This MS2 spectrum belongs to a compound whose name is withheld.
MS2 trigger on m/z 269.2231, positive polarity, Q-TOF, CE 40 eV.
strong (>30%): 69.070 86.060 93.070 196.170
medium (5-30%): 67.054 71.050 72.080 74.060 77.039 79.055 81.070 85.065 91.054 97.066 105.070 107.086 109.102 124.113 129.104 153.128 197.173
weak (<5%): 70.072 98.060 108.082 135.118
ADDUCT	[M+H]+
FRAGMENTS	196.170 C12H22NO+, 86.060 C4H8NO+, 69.070 C5H9+
FORMULA	C15H28N2O2
RDBE	3
GROUPS	amide, tertiary amine
NAME	N-methyl-3-[methyl({[1-(oxan-2-yl)cyclobutyl]methyl})amino]propanamide
SMILES	CNC(=O)CCN(C)CC1(C2CCCCO2)CCC1
